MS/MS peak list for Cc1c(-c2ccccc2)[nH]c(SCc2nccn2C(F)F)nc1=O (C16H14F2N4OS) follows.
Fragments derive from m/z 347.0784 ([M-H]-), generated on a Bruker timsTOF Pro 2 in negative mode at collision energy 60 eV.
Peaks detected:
   ProductMz    Intensity   assignment
======================================
     105.033           91
     123.001          100     C5H3N2S-
     185.073           64    C11H9N2O-
     215.027           64
     217.041           43
     273.075           40
     275.092           63
     275.098           32
CCS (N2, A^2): 179.4
